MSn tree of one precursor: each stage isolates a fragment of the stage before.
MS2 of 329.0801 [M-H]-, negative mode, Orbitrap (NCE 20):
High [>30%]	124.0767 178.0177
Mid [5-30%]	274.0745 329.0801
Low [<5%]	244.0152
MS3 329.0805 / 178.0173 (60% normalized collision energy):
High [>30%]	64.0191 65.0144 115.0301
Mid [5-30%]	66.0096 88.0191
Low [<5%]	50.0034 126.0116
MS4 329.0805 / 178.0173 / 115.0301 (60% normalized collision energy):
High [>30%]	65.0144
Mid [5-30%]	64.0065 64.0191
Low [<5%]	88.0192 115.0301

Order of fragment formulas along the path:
C16H14ClN4O2-, minus C8H9NO2 gives C8H5ClN3-, minus CH2ClN gives C7H3N2-
FORMULA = C16H15ClN4O2
SMILES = CC(C)(C)c1cc(C(=O)C(C#N)=NNc2cccc(Cl)c2)no1
NAME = ESI-09
